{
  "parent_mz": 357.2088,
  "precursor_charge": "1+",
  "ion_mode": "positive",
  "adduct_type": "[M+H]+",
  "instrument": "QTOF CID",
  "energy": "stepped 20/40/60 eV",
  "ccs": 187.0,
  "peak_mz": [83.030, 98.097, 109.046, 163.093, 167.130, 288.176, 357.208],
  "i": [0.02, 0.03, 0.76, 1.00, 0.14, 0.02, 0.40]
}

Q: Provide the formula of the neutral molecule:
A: C20H25FN4O
Q: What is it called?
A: 1-[1-(4-fluorophenyl)cyclopentanecarbonyl]-3-[(1H-1,2,4-triazol-1-yl)methyl]piperidine
Q: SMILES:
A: n1cncn1CC1CCCN(C(=O)C2(c3ccc(F)cc3)CCCC2)C1
